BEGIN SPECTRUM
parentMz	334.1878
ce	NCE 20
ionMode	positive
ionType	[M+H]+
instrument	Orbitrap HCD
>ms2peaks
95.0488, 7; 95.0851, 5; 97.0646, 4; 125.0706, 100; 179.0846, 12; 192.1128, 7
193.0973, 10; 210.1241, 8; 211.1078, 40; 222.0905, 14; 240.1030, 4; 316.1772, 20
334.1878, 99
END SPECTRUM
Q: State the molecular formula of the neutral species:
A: C16H23N5O3
Q: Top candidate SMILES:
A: C(CC1C(=O)NN=C1C)NC(=O)c1nn(C)c2c1CC(C)OC2C
